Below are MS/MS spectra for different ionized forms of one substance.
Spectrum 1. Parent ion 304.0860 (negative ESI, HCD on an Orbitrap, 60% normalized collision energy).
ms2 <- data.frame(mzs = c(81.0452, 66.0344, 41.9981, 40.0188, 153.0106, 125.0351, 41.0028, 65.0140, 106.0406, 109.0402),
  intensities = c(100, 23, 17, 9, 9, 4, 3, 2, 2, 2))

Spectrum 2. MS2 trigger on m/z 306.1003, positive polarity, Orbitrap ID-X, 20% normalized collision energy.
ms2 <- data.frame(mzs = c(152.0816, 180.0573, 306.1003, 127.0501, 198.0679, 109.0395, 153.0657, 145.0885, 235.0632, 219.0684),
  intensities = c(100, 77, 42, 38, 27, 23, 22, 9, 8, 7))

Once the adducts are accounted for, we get 305.0933 from 304.0860 as [M-H]-; 305.0930 from 306.1003 as [M+H]+.
Question: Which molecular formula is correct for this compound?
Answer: C15H16ClN3O2
Question: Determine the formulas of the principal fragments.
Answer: from the [M-H]- precursor, 153.0106 C8H6ClO-; 81.0452 C4H5N2-; 66.0344 C4H4N-; 41.9981 CNO-; 40.0188 C2H2N-
Question: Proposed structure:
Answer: c1(C(=O)N2CCOC(c3ccc(Cl)cc3)C2)cc(C)[nH]n1
